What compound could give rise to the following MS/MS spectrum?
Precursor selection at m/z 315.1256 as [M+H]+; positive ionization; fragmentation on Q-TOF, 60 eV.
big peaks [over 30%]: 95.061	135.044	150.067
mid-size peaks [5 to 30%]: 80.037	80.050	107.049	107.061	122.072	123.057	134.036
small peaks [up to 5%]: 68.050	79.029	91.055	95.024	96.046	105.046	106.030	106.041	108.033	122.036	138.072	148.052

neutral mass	314.1179
formula	C16H15FN4O2
groups	amide, benzene ring, pyrimidine, aryl fluoride
smiles	CCc1ncc(NC(=O)C(=O)N2CCc3cccc(F)c32)cn1
